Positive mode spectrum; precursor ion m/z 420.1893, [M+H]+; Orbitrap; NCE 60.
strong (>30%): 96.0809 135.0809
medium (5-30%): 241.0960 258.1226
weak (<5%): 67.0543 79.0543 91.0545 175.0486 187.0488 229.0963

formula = C22H24F3N3O2
smiles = COc1ccc(CC(=O)N2CCC3CN(c4ccc(C(F)(F)F)cn4)CC32)cc1C
